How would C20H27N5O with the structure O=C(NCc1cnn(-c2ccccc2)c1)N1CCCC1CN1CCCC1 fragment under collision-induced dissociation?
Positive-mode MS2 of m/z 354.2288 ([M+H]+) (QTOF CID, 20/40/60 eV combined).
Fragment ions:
{"moz": [72.081, 77.039, 84.081, 103.055, 104.050, 117.058, 128.051, 130.066, 142.054, 155.156, 156.070, 157.077, 181.134, 283.156, 354.229], "relInt": [21, 29, 473, 21, 27, 34, 89, 84, 23, 999, 27, 741, 42, 55, 576]}
